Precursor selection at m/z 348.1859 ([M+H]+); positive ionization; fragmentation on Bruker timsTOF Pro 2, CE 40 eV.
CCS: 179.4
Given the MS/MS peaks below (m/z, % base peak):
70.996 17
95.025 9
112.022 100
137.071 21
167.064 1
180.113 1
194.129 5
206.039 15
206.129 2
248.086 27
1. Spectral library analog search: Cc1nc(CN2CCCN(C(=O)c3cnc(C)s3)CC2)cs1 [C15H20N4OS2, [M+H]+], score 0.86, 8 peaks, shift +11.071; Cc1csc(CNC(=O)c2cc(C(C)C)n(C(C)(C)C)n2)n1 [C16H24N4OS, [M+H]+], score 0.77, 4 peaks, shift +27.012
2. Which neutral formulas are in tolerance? C17H25N5OS (+1.8 ppm), C12H25F4N5S (+5.6 ppm), C19H23F2N3O (-6.6 ppm), C14H21N9O2 (-9.2 ppm); 35 CHNOPSFCl formulas within 10 ppm
3. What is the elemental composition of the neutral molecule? C17H25N5OS
4. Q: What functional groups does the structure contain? amide; tertiary amine; pyrazole; thiazole
5. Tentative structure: CCCn1nccc1C(=O)N1CCCN(Cc2csc(C)n2)CC1
6. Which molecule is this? 1-[(2-methyl-1,3-thiazol-4-yl)methyl]-4-(1-propyl-1H-pyrazole-5-carbonyl)-1,4-diazepane
